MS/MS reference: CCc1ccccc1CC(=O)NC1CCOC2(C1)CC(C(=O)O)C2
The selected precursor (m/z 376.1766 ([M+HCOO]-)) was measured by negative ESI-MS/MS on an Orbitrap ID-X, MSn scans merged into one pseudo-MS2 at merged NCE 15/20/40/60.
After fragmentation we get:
large [over 30%] at m/z 330.1706 [C19H24NO4-].
medium [5 to 30%] at m/z 41.9983 [CNO-]; 44.9977 [CHO2-]; 119.0866 [C9H11-]; 210.0771 [C10H12NO4-].
small [up to 5%] at m/z 136.0767 [C8H10NO-]; 184.0978 [C9H14NO3-]; 256.1707 [C17H22NO-].
